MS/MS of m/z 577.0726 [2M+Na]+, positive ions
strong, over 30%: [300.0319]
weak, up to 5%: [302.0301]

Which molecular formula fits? C13H11NO4S
What's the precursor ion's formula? C26H22N2NaO8S2+
Instrument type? Bruker timsTOF Pro 2
CE: stepped 20/40/60 eV
Collision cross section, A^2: 212.6
